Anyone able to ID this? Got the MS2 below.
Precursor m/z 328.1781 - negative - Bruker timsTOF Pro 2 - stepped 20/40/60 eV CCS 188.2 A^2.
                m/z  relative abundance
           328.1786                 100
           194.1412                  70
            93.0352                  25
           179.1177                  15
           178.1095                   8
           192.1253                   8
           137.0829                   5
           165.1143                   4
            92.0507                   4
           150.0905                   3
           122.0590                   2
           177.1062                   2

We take [M-H]-, so the intact neutral weighs 328.1781 + 1.0073 = 329.1854 Da.
Entry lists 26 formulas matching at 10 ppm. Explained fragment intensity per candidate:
C17H23N5O2 +0.6 ppm, 99%
C14H24FN5O3 -2.9 ppm, 100%
C15H22F3N5 +8.0 ppm, 100%
Tie-break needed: C17H23N5O2 = C15H22F3N5 on fragment coverage. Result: C17H23N5O2 (+0.6 ppm, RDBE 9).
Working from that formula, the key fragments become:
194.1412 C9H16N5-, loss of C8H6O2
192.1253 C9H14N5-, loss of C8H8O2
178.1095 C8H12N5-, loss of C9H10O2
165.1143 C8H13N4-, loss of C9H9NO2
137.0829 C6H9N4-, loss of C11H13NO2
93.0352 C6H5O-, loss of C11H17N5O
92.0507 C6H6N-, loss of C11H16N4O2
Substructures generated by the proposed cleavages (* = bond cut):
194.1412 *N1CCC(c2nc(N(C)C)n[nH]2)CC1
192.1253 *N1CCC(c2nc(N(C)C)n[nH]2)CC1
93.0352 *Oc1ccccc1
The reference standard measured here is 1-{4-[3-(dimethylamino)-1H-1,2,4-triazol-5-yl]piperidin-1-yl}-2-phenoxyethan-1-one, C17H23N5O2, CN(C)c1n[nH]c(C2CCN(C(=O)COc3ccccc3)CC2)n1.
